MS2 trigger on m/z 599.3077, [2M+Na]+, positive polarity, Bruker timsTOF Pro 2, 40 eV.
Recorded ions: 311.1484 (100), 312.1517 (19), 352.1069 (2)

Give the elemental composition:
C15H20N4O2
